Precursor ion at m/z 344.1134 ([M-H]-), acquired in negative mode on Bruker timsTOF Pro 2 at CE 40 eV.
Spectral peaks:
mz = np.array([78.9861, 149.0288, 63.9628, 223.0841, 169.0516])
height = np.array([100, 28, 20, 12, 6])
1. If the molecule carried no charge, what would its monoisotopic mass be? 345.1210
2. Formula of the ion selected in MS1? C16H20F2NO3S-
3. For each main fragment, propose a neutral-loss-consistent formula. 149.0288 C5H9O3S-; 78.9861 CH3O2S-; 63.9628 O2S-
4. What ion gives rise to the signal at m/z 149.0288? C5H9O3S-
5. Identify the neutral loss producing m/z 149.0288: C11H11F2N
6. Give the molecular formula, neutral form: C16H21F2NO3S
7. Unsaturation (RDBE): 6
8. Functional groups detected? amide; sulfone; benzene ring; aryl fluoride
9. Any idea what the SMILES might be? CS(=O)(=O)CCC(=O)NC(c1ccc(F)cc1F)C1CCCC1
